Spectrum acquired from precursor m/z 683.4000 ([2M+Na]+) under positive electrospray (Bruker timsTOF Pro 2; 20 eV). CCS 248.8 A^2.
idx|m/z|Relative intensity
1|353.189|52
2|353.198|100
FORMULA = C18H26N4O2
